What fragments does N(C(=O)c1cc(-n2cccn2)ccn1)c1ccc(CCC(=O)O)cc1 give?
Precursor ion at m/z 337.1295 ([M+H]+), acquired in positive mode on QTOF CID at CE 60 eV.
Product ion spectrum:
144.0559: 1000 [C8H6N3+], 76.0189: 553 [C5H2N+], 69.0458: 226 [C3H5N2+], 117.0454: 219, 77.0397: 148 [C6H5+], 103.0546: 98 [C8H7+], 107.0500: 85, 90.0344: 79 [C6H4N+], 79.0550: 57 [C6H7+], 75.0113: 56 [C5HN+], 106.0653: 51 [C7H8N+], 90.0468: 38 [C7H6+], 89.0392: 32 [C7H5+], 171.0677: 31 [C9H7N4+], 91.0544: 31 [C7H7+]
Ion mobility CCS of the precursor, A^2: 187.1
